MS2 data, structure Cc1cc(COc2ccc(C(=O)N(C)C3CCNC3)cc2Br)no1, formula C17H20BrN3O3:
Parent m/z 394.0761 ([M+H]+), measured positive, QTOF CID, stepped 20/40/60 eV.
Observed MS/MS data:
96.0454 18
154.9497 4
187.0634 3
210.9394 13
214.0503 2
293.9764 100
394.0765 94
CCS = 196.1
